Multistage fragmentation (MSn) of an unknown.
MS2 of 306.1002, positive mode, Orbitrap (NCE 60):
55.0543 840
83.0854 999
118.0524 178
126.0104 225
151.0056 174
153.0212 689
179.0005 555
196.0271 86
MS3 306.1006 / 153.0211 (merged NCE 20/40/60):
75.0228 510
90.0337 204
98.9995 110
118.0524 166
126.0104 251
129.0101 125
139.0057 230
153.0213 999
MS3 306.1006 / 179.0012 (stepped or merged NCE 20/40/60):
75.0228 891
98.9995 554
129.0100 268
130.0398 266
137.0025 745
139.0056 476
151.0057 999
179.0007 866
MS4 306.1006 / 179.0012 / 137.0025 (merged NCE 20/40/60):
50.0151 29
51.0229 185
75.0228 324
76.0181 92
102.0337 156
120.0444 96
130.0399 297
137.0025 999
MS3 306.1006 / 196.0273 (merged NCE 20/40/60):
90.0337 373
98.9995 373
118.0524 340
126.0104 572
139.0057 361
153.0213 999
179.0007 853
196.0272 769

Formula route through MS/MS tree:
C15H17ClN3O2+, minus C8H11NO2 gives C7H6ClN2+
C15H17ClN3O2+, minus C7H13NO gives C8H4ClN2O+, minus CNO gives C7H4ClN+
C15H17ClN3O2+, minus C7H10O gives C8H7ClN3O+
So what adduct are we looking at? [M+H]+
Neutral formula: C15H16ClN3O2
Give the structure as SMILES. O=C(Nc1nnc(-c2ccccc2Cl)o1)C1CCCCC1
